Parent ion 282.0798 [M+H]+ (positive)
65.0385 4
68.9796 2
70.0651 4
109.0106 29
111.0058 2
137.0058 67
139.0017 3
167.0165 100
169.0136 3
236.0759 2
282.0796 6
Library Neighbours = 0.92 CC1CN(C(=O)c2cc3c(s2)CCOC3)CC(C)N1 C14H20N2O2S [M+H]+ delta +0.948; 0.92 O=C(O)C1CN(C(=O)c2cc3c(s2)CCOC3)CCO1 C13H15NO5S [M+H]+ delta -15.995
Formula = C13H15NO4S
Smiles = O=C(O)C1CCCN1C(=O)c1cc2c(s1)CCOC2
Instrument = Bruker timsTOF Pro 2
Collision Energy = stepped 20/40/60 eV
Ccs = 161.1
